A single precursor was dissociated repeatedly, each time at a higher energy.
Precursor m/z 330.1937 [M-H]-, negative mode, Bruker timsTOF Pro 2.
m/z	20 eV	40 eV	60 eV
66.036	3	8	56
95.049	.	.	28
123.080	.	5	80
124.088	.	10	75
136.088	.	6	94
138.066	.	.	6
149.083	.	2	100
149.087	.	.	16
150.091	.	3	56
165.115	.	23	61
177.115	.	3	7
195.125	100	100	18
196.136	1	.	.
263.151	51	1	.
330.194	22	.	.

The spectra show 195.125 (C9H15N4O-) as the strongest signal at low energy, with 149.083 (C7H9N4-) taking its place at high energy.
State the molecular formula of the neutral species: C17H25N5O2. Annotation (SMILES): N1(C(=O)CC(C)n2cccc2)CCOC(c2nc(CCC)n[nH]2)C1.
